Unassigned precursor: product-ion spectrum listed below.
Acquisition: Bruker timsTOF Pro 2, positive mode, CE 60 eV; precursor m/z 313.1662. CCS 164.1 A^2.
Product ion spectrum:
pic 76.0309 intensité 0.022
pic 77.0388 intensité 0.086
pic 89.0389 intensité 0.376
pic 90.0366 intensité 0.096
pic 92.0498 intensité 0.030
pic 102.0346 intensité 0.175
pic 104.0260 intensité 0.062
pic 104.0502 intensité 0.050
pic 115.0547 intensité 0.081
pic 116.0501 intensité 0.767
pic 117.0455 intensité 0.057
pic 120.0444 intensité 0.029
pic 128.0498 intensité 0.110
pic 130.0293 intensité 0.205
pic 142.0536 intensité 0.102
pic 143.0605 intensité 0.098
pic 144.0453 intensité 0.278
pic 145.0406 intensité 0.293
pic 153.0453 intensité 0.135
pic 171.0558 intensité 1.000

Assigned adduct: [M+H]+. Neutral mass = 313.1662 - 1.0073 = 312.1589 Da.
31 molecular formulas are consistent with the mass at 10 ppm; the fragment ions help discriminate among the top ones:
C17H20N4O2 +1.0 ppm, 98%
C12H21ClN8 +3.7 ppm, 62%
C10H17FN10O +5.9 ppm, 70%
C13H16N10 +9.6 ppm, 77%
Anyone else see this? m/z 144.0453 fits C9H6NO+ from C17H20N4O2 but nothing from C13H16N10.
Given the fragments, C17H20N4O2 is the most plausible formula (+1.0 ppm; RDBE 10).
Product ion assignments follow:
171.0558 C10H7N2O+, loss of C7H14N2O
144.0453 C9H6NO+, loss of C8H15N3O
130.0293 C8H4NO+, loss of C9H17N3O
116.0501 C8H6N+, loss of C9H15N3O2
89.0389 C7H5+, loss of C10H16N4O2
Proposed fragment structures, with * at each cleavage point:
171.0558 *C(=O)c1ccccc1-n1cccn1
Compound: CC(=O)N1CCC(NC(=O)c2ccccc2-n2cccn2)CC1; Formula: C17H20N4O2
